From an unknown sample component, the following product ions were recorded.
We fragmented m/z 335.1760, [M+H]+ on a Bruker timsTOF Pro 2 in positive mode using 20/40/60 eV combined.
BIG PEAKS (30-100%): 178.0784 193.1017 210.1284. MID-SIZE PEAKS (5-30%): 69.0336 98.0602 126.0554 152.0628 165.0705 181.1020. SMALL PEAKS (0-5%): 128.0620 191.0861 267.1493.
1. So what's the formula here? C21H22N2O2
2. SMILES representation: c1ccc2ccccc2c1C1=CCN(C(=O)CNC(=O)C2CC2)CC1
